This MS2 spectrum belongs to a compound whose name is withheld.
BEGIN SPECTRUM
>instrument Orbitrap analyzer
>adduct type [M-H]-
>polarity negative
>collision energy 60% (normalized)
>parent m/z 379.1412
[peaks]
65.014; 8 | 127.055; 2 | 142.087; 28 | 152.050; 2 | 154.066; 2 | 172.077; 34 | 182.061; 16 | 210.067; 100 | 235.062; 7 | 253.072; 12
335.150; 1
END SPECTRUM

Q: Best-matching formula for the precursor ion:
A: C20H19N4O4-
Q: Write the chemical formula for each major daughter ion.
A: 253.072 C13H9N4O2-, 210.067 C12H8N3O-, 142.087 C7H12NO2-
Q: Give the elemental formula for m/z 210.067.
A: C12H8N3O-
Q: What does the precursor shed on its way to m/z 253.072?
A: C7H10O2
Q: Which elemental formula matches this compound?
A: C20H20N4O4
Q: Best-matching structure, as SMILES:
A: O=C(NC1CCCCC1C(=O)O)c1c[nH]n2c(=O)cc(-c3ccccc3)nc12
